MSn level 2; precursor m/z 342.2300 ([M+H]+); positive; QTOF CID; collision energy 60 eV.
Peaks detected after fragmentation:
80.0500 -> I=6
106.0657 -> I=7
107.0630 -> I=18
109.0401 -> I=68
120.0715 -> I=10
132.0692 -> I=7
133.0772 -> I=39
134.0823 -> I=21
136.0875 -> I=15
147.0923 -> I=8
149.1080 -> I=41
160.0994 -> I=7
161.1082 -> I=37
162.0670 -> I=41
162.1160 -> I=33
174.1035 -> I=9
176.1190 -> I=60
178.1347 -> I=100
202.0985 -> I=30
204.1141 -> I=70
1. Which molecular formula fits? C19H27N5O
2. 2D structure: c1cnc(N2CCCC2)cc1CNC(=O)c1cc(C)n(C(C)(C)C)n1
